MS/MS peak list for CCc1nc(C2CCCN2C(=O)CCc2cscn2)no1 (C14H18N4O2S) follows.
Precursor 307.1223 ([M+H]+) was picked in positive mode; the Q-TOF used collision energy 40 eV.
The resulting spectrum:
```
70.066: 2 (C4H8N+)
85.011: 8
98.006: 14 (C4H4NS+)
112.022: 100 (C5H6NS+)
140.017: 96 (C6H6NOS+)
```
